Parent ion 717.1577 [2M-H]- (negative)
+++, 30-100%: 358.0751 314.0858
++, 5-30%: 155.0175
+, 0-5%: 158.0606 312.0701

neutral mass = 359.0827
formula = C18H17NO5S
fragments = 358.0751 C18H16NO5S-, 314.0858 C17H16NO3S-, 155.0175 C7H7O2S-
smiles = c1(S(C)(=O)=O)cccc(C(=O)N2Cc3ccccc3CC2C(=O)O)c1
instrument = Bruker timsTOF Pro 2
collision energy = 20/40/60 eV combined
ccs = 249.7
